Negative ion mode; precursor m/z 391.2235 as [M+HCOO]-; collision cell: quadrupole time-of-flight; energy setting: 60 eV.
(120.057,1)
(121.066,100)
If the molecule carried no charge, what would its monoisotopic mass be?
346.2256
Proposed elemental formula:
C20H30N2O3
What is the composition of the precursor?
C21H31N2O5-
Top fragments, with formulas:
121.066 C8H9O-
Suggested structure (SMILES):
Cc1cccc(C)c1OCCNC(=O)C1CCCN(C(=O)C(C)C)C1
